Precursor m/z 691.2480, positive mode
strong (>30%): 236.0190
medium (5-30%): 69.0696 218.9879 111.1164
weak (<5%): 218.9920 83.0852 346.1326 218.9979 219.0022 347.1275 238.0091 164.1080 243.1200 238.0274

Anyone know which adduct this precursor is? [2M+H]+. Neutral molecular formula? C16H21F2NO3S. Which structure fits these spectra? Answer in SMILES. CS(=O)(=O)c1ccc(F)c(C(=O)NC2CCCCCCC2)c1F. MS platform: Bruker timsTOF Pro 2. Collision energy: 60 eV. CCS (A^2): 254.7.
